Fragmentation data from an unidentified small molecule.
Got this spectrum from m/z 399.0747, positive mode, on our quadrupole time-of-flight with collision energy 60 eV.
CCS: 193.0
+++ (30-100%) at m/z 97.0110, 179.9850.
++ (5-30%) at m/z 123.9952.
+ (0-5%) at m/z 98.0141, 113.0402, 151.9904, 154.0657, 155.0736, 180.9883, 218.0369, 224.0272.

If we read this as [M+H]+, the neutral should be 399.0747 - 1.0073 = 398.0674 Da.
234 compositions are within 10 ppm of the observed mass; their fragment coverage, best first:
C15H12F2N4O7 0.0 ppm, 100%
C12H15N8O4PS -0.1 ppm, 100%
C13H15ClN8O3S -0.5 ppm, 100%
C18H17ClF2N2O2S +1.7 ppm, 100%
C18H17ClF2N2O2S and C15H12F2N4O7 explain the fragments about equally well. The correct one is C18H17ClF2N2O2S (+1.7 ppm, RDBE 10).
Given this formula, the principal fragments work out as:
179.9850 C8H3ClNO2+, loss of C10H15F2NS
123.9952 C6H3ClN+, loss of C12H15F2NO2S
113.0402 C6H6FO+, loss of C12H12ClFN2OS
97.0110 C5H5S+, loss of C13H13ClF2N2O2
Q: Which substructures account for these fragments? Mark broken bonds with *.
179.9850 *C(=O)Nc1ccc(Cl)c(C(*)=O)c1
123.9952 *Nc1ccc(Cl)c(*)c1
97.0110 *Cc1cccs1
It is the C18H17ClF2N2O2S compound drawn as CC(F)(F)C1(C(=O)Nc2ccc(Cl)c(C(=O)NCc3cccs3)c2)CC1.
